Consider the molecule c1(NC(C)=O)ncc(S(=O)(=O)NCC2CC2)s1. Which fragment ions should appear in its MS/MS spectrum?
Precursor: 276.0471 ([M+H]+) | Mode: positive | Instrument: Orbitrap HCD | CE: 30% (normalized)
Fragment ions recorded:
strong (>30%): 179.9897 [C3H6N3O2S2+] 234.0368 [C7H12N3O2S2+]
medium (5-30%): 191.9897 [C4H6N3O2S2+]
weak (<5%): 55.0542 [C4H7+] 101.0168 [C3H5N2S+] 133.9483 151.9589 162.9633 [C3H3N2O2S2+]
